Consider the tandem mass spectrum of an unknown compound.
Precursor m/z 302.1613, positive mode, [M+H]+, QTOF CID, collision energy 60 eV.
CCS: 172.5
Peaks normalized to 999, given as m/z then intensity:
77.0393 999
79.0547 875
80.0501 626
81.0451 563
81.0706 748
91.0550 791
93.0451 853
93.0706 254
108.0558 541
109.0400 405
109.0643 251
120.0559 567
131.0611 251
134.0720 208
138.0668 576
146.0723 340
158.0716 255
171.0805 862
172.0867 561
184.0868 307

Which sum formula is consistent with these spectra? C15H19N5O2
Predicted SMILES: Cc1noc(C23CCCC2CN(c2nccc(CO)n2)C3)n1
